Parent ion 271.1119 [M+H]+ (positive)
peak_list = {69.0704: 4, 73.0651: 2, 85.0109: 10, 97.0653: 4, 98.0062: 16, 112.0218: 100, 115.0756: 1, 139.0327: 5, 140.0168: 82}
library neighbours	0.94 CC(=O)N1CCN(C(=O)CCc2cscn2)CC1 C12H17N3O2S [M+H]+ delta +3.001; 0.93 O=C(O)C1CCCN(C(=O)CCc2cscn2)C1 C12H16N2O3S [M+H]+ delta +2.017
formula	C12H18N2O3S
groups	carboxylic acid; amide; thiazole
smiles	CC(C)(CCC(=O)O)NC(=O)CCc1cscn1
instrument	Bruker timsTOF Pro 2
collision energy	40 eV
ccs	162.0
